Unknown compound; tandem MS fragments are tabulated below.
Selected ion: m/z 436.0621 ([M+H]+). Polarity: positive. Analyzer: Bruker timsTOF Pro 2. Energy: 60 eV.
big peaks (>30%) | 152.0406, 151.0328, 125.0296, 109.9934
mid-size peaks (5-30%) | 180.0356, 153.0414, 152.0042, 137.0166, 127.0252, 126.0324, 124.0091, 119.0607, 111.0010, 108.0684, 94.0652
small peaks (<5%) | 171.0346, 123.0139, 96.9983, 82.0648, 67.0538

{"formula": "C16H16F3N3O4S2", "smiles": "CCOC(=O)c1nc2c(s1)N(S(=O)(=O)c1ccc(C(F)(F)F)nc1)CCCC2"}
